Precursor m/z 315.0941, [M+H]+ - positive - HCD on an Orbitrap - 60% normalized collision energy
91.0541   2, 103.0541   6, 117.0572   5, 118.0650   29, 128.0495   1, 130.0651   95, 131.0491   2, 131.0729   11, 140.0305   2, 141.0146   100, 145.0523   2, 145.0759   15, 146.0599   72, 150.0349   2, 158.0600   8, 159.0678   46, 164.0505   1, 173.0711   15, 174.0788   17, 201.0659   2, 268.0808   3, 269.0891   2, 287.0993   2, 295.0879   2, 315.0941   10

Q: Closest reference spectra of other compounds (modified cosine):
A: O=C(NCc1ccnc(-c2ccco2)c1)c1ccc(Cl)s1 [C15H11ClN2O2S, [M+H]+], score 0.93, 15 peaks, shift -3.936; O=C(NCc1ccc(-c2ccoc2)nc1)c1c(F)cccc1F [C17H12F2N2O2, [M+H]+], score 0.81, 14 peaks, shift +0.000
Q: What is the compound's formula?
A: C17H12F2N2O2
Q: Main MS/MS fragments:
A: 159.0678 C10H9NO+, 146.0599 C9H8NO+, 141.0146 C7H3F2O+, 130.0651 C9H8N+, 118.0650 C8H8N+
Q: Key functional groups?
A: amide; benzene ring; pyridine; furan; aryl fluoride
Q: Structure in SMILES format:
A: O=C(NCc1ccnc(-c2ccco2)c1)c1c(F)cccc1F
